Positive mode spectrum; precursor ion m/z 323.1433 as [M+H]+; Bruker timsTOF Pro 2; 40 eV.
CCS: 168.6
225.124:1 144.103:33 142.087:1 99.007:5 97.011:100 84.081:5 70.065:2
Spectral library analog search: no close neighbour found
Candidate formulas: C16H22N2O3S (+2.8 ppm), C15H27ClO3S (-2.9 ppm), C14H24FO5P (+4.6 ppm); 45 CHNOPSFCl formulas within 10 ppm
What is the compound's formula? C16H22N2O3S
Note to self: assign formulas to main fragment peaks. 144.103 C7H14NO2+; 97.011 C5H5S+; 84.081 C5H10N+
Diagnostic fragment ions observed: 70.065 = pyrrolinium (proline/pyrrolidine immonium)
Compound: 1-[2-(3-methyl-1,2-oxazol-5-yl)pyrrolidin-1-yl]-3-[(thiophen-2-yl)methoxy]propan-2-ol
Deduced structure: C1CC(c2cc(C)no2)N(CC(O)COCc2cccs2)C1
